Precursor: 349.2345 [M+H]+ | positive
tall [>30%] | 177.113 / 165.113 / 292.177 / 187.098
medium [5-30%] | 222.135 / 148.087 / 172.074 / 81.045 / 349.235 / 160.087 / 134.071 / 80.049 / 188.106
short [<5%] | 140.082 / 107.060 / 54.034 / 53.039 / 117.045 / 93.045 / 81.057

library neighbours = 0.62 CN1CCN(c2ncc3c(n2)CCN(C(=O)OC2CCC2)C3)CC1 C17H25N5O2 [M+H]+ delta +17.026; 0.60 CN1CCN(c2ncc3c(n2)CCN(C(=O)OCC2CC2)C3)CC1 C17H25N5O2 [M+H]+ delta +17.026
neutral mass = 348.2274
formula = C17H28N6O2
smiles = CCCC(=O)NCC(=O)Nc1c(C)nc(N2CCN(C)CC2)nc1C
instrument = Orbitrap ID-X, MSn scans merged into one pseudo-MS2
collision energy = stepped or merged NCE 20/30/40/45/60
